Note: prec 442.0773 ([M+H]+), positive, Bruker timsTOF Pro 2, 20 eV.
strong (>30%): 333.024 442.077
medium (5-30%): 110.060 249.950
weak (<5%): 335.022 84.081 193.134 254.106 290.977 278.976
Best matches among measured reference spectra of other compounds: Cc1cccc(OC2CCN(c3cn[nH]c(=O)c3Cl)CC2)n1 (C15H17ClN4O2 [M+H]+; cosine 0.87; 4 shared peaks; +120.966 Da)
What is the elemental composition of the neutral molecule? C21H20BrN3O3
Functional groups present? amide; benzene ring; pyridine; piperidine; aryl bromide
Canonical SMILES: Cc1ccc(OC2CCN(C(=O)c3c(O)cnc4c(Br)cccc34)CC2)nc1
